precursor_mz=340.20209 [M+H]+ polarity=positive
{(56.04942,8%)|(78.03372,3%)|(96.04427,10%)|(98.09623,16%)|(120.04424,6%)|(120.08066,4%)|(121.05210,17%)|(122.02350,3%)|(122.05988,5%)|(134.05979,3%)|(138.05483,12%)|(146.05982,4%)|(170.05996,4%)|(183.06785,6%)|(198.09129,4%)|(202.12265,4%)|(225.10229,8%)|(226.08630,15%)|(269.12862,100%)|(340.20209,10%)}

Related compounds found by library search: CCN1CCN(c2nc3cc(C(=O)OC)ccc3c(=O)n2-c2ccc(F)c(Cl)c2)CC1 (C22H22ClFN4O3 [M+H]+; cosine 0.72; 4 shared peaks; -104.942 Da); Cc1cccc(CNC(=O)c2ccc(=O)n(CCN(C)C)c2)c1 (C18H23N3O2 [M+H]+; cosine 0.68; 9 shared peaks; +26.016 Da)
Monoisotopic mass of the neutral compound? 339.1947
Formula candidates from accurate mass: C11H27FN7O2P (+0.1 ppm), C20H25N3O2 (+0.4 ppm), C12H27ClFN7O (-0.4 ppm), C17H26FN3O3 (-3.0 ppm), C18H30NO3P (-4.5 ppm); 16 CHNOPSFCl formulas within 5 ppm
Deduce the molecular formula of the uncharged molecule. C20H25N3O2
Degrees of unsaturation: 10
Detected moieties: amide, tertiary amine, benzene ring, pyridine, pyrrolidine
Predicted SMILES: c1cc(NC(=O)c2ccc(=O)n(CCN3CCCC3)c2)ccc1CC
Library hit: N-(4-ETHYLPHENYL)-6-OXO-1-[2-(PYRROLIDIN-1-YL)ETHYL]-1,6-DIHYDROPYRIDINE-3-CARBOXAMIDE
Instrument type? Orbitrap ID-X, MSn scans merged into one pseudo-MS2
CE: NCE 20/30/40/60 merged
